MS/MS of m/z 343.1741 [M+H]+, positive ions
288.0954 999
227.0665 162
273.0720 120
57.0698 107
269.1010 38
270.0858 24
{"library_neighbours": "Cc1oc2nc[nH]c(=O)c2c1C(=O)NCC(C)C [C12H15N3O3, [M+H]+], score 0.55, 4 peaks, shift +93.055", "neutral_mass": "342.1667", "formula": "C16H21F3N4O", "diagnostic_ions": "57.0698 = butyl cation", "groups": "amide; pyrazole; pyrimidine; trifluoromethyl", "smiles": "CC(C)CNC(=O)c1cc2nc(C(C)(C)C)cc(C(F)(F)F)n2n1", "instrument": "Orbitrap ID-X", "collision_energy": "60% (normalized)"}
